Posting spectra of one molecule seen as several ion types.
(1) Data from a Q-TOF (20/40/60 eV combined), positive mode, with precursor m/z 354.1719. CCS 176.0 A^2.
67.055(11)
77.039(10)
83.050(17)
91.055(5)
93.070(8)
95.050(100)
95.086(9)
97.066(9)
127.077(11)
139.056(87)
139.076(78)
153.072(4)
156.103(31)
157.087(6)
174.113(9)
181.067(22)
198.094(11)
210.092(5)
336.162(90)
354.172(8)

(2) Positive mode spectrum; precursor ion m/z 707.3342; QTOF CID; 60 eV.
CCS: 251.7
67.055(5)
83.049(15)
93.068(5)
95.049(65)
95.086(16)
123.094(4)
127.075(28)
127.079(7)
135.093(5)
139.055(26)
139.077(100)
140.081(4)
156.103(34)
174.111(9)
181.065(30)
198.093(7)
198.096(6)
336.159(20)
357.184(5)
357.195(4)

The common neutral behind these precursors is 353.1646 from 354.1719 as [M+H]+; 353.1635 from 707.3342 as [2M+H]+.
What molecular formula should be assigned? C18H24FNO5
Fragment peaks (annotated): from the [2M+H]+ precursor, 181.065 C10H10FO2+; 156.103 C8H14NO2+; 139.055 C8H8FO+; 127.075 C7H11O2+; 95.049 C6H7O+
Tentative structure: COc1ccc(CCC(=O)NCC(C(=O)O)C2CCOCC2)cc1F
